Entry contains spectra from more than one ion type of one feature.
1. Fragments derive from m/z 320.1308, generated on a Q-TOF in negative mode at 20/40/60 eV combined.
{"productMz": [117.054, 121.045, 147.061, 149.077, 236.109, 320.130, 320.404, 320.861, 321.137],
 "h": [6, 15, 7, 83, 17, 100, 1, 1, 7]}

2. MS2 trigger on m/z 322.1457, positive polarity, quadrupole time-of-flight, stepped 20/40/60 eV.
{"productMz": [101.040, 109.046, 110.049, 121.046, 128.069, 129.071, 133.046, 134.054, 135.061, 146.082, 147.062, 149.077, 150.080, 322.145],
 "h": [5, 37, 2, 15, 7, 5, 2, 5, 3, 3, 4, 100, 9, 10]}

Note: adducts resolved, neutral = 321.1381 from 320.1308 as [M-H]-; 321.1384 from 322.1457 as [M+H]+.
Q: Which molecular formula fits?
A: C17H20FNO4
Q: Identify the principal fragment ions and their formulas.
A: from the [M+H]+ precursor, 149.077 C10H10F+, 147.062 C10H8F+, 134.054 C9H7F+, 121.046 C8H6F+, 109.046 C7H6F+
Q: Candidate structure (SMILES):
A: O=C(O)CC1CN(C(=O)C2(c3cccc(F)c3)CCC2)CCO1
